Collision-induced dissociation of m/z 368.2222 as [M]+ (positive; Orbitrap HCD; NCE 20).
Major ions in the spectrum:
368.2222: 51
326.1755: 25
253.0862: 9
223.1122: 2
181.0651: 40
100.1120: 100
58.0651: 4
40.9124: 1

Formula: C23H30NO3+
Class: Benzopyrans / 1-benzopyrans
Groups: ester; quaternary ammonium; benzene ring
Smiles: c12ccccc1Oc1ccccc1C2C(=O)OCC[N+](C)(C(C)C)C(C)C
Name: propantheline
